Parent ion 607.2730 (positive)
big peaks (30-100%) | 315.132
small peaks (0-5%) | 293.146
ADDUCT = [2M+Na]+
FORMULA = C15H20N2O4
INSTRUMENT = Bruker timsTOF Pro 2
COLLISION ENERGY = 20 eV
CCS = 247.7
